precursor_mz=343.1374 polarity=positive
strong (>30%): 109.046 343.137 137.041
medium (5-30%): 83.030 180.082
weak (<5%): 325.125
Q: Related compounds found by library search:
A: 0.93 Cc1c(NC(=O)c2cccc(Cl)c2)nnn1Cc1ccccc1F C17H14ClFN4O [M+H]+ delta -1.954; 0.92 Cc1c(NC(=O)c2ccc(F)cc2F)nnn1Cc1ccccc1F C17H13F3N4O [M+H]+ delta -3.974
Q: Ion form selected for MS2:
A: [M+H]+
Q: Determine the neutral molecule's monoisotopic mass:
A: 342.1292
Q: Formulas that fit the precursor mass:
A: C10H23N4O7P (-0.9 ppm), C18H16F2N4O (+2.6 ppm), C8H14F4N10O (+3.8 ppm), C12H19ClN8O2 (-5.3 ppm), C15H29Cl2O2P (+5.6 ppm); 67 CHNOPSFCl formulas within 10 ppm
Q: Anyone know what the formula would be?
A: C18H16F2N4O
Q: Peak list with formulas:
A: 325.125 C18H15F2N4+; 137.041 C8H6FO+
Q: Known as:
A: 3-fluoro-N-{1-[(2-fluorophenyl)methyl]-5-methyl-1H-1,2,3-triazol-4-yl}-4-methylbenzamide
Q: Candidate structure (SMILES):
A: Cc1ccc(C(=O)Nc2nnn(Cc3ccccc3F)c2C)cc1F
Q: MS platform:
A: Bruker timsTOF Pro 2
Q: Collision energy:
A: 20/40/60 eV combined
Q: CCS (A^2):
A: 181.4
